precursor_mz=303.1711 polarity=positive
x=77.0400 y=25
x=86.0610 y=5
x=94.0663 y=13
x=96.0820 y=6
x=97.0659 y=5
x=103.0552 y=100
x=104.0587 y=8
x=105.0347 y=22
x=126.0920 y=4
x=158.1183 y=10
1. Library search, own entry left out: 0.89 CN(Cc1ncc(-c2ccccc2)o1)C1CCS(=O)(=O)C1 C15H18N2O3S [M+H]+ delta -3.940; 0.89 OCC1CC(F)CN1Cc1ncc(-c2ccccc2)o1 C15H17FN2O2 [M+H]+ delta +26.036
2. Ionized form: [M+H]+
3. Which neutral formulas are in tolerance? C17H22N2O3 (+2.6 ppm), C15H24F2N2S (+3.3 ppm), C11H24F2N2O5 (-5.0 ppm); 21 CHNOPSFCl formulas within 10 ppm
4. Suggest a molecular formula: C17H22N2O3
5. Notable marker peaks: 77.0400 = phenyl
6. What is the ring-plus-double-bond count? 8
7. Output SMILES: COCC1CC(OC)CN1Cc1ncc(-c2ccccc2)o1
8. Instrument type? Bruker timsTOF Pro 2
9. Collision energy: 60 eV
10. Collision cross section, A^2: 174.4
